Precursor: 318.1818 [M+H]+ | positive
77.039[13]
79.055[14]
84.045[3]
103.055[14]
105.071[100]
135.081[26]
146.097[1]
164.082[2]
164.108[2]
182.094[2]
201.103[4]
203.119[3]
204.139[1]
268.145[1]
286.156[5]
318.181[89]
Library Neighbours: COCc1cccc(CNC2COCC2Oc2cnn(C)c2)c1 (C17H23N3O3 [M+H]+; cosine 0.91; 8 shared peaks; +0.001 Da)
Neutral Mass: 317.1739
Formula: C17H23N3O3
Fragments: 135.081 C9H11O+, 105.071 C8H9+, 79.055 C6H7+
Diagnostic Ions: 77.039 = phenyl
Groups: alcohol; methoxy; tertiary amine; benzene ring; pyrrolidine; pyrazole
Smiles: COCc1cccc(CN2CC(O)C(Oc3cnn(C)c3)C2)c1
Name: (3R,4R)-1-{[3-(methoxymethyl)phenyl]methyl}-4-[(1-methyl-1H-pyrazol-4-yl)oxy]pyrrolidin-3-ol
Instrument: Bruker timsTOF Pro 2
Collision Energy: stepped 20/40/60 eV
Ccs: 181.4
